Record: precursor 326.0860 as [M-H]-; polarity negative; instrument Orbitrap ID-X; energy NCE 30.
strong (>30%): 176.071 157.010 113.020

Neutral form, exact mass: 327.0929
Formula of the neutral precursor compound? C18H17NO3S
Rings/DBs: 11
